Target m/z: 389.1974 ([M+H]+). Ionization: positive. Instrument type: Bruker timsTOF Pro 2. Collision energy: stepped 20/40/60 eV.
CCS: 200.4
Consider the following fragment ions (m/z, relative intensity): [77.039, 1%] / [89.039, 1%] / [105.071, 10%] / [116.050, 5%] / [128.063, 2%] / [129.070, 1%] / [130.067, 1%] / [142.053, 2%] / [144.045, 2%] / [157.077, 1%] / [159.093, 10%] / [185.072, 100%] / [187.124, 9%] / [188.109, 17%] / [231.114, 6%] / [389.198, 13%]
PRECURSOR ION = C23H25N4O2+
FRAGMENTS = 231.114 C13H15N2O2+, 188.109 C12H14NO+, 187.124 C12H15N2+, 185.072 C11H9N2O+, 159.093 C10H11N2+, 116.050 C8H6N+, 105.071 C8H9+
FORMULA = C23H24N4O2
RDBE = 14
SMILES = Cc1nn(-c2ccccc2)cc1C(=O)NCc1ccccc1CN1CCCC1=O
